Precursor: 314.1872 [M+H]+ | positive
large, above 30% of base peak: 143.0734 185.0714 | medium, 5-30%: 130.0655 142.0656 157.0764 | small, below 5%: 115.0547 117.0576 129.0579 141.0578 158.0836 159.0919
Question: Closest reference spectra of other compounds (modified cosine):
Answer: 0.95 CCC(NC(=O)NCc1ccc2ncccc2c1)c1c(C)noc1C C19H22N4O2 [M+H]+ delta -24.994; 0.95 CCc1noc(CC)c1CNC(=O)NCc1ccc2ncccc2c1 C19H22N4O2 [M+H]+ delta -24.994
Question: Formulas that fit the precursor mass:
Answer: C12H29Cl2N5 (-0.2 ppm), C9H25FN7O2P (+2.5 ppm), C18H23N3O2 (+2.9 ppm), C8H24FN9OS (-3.0 ppm), C17H28ClNO2 (-3.0 ppm); 26 CHNOPSFCl formulas within 10 ppm
Question: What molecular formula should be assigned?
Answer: C18H23N3O2
Question: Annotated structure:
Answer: C1COC(C(CC)NC(=O)NCc2ccc3ncccc3c2)C1
Question: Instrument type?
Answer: Bruker timsTOF Pro 2
Question: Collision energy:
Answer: 60 eV
Question: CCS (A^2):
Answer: 183.5
